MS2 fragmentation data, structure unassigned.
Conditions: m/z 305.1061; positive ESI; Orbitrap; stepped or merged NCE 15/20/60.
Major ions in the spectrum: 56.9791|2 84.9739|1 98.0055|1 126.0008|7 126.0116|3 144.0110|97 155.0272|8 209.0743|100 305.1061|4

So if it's [M+H]+, the molecule itself is 305.1061 - 1.0073 = 304.0988 Da.
Candidates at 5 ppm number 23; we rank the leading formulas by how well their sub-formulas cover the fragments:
C14H16N4O2S -1.9 ppm, 100%
C9H17ClN8S +0.9 ppm, 99%
C12H18FN2O4P 0.0 ppm, 50%
Spectrum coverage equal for C14H16N4O2S and C9H17ClN8S. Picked C14H16N4O2S, -1.9 ppm, RDBE 9.
Identify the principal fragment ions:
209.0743 C10H13N2OS+, loss of C4H4N2O
155.0272 C6H7N2OS+, loss of C8H10N2O
126.0008 C5H4NOS+, loss of C9H13N3O
What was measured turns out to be Cc1nc(C(=O)N2CCCC(Oc3cnccn3)C2)cs1, i.e. C14H16N4O2S.
